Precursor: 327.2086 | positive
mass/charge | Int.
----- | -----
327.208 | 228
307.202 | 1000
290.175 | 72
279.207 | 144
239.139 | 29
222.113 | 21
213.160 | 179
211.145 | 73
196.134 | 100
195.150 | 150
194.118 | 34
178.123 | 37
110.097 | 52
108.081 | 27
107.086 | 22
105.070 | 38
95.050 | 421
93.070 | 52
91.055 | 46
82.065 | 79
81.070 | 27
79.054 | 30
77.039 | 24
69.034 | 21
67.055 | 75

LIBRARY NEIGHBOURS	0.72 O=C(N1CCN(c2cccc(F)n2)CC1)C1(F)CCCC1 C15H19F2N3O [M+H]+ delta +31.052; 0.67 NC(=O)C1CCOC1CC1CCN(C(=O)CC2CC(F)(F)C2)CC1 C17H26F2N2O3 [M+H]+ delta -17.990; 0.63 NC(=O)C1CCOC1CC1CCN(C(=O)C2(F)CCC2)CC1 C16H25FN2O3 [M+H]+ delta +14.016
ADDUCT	[M+H]+
CANDIDATE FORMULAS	C17H27FN2O3 (+2.3 ppm), C15H32FO4P (-2.8 ppm), C10H30N8S2 (-6.6 ppm), C15H27ClN6 (+8.4 ppm); 26 CHNOPSFCl formulas within 10 ppm
FORMULA	C17H27FN2O3
PRECURSOR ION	C17H28FN2O3+
NEUTRAL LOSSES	FH (hydrogen fluoride) to 307.202
SMILES	NC(=O)C1CCOC1CC1CCN(C(=O)C2(F)CCCC2)CC1
NAME	(2R,3R)-2-{[1-(1-fluorocyclopentanecarbonyl)piperidin-4-yl]methyl}oxolane-3-carboxamide
INSTRUMENT	Bruker timsTOF Pro 2
COLLISION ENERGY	stepped 20/40/60 eV
CCS	176.4
